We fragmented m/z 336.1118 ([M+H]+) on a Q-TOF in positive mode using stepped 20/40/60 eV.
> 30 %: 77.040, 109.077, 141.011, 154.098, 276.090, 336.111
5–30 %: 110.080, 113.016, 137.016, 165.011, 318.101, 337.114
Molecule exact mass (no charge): 335.1037
Which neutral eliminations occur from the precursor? C2H4O2 (acetic acid) to 276.090
Predicted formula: C16H18ClN3O3
Unsaturation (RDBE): 9
Which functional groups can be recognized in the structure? carboxylic acid, amide, benzene ring, pyrazole, aryl chloride
Molecule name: 3-(2-chlorophenyl)-3-[2-(3,5-dimethyl-1H-pyrazol-1-yl)acetamido]propanoic acid
Write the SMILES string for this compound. n1c(C)cc(C)n1CC(=O)NC(CC(=O)O)c1ccccc1Cl
